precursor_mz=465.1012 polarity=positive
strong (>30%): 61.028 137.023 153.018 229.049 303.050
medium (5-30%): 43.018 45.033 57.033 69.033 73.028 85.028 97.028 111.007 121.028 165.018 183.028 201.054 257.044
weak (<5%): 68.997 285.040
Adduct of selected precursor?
[M+H]+
Neutral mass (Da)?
464.0955
Which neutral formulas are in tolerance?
C17H28Cl2F2N2O2S2 (+0.4 ppm), C23H22F2O4S2 (+2.5 ppm), C21H20O12 (-3.3 ppm), C22H25Cl2F3OS (-3.5 ppm), C18H20F3N2O7P (-4.5 ppm); 204 CHNOPSFCl formulas within 5 ppm
Suggest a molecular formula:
C21H20O12
Neutral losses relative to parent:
C6H10O5 (an anhydrohexose) to 303.050
What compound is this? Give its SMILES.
O=c1c(OC2OC(CO)C(O)C(O)C2O)c(-c2ccc(O)c(O)c2)oc2cc(O)cc(O)c12
Taxonomic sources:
Hypericum perforatum, Malus pumila, among others
Instrument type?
Orbitrap ID-X
CE:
NCE 60%
